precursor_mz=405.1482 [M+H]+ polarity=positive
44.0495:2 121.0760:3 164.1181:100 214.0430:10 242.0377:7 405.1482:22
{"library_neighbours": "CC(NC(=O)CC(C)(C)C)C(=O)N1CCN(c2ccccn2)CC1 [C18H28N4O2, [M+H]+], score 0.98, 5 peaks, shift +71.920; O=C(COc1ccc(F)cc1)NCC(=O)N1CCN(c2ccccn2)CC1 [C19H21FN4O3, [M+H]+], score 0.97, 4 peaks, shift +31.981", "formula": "C20H22ClFN4O2", "fragments": "242.0377 C11H10ClFNO2+, 214.0430 C10H10ClFNO+, 164.1181 C9H14N3+, 121.0760 C7H9N2+", "rdbe": "11", "smiles": "CC(NC(=O)Cc1c(F)cccc1Cl)C(=O)N1CCN(c2ccccn2)CC1", "name": "2-(2-CHLORO-6-FLUOROPHENYL)-N-{1-OXO-1-[4-(PYRIDIN-2-YL)PIPERAZIN-1-YL]PROPAN-2-YL}ACETAMIDE", "instrument": "Orbitrap ID-X", "collision_energy": "20% (normalized)"}
